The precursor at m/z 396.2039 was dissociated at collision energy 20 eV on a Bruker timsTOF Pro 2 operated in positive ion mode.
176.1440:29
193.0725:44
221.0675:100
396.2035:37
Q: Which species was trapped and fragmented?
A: [M+H]+
Q: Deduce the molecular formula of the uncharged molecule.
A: C21H25N5O3
Q: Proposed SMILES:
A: Cn1cnc2c1c(=O)n(CC(=O)N1CCCCC1Cc1ccccc1)c(=O)n2C
